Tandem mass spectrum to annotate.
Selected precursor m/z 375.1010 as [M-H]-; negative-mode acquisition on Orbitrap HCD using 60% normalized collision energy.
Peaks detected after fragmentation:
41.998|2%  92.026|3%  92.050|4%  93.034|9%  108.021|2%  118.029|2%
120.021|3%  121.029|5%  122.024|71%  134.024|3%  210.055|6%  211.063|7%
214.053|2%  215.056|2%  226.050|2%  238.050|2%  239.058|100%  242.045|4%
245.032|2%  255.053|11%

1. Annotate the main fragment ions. 239.058 C14H9NO3-; 210.055 C13H8NO2-; 122.024 C6H4NO2-; 121.029 C7H5O2-; 93.034 C6H5O-; 92.050 C6H6N-; 92.026 C6H4O-
2. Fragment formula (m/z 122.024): C6H4NO2-
3. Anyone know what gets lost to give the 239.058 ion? C4H10NO2S
4. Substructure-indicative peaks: 41.998 = cyanate
5. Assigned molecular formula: C18H20N2O5S
6. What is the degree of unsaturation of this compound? 10
7. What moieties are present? amide, sulfonamide, benzene ring
8. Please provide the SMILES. CCN(CC)S(=O)(=O)c1ccc(NC(=O)c2ccc3c(c2)OCO3)cc1
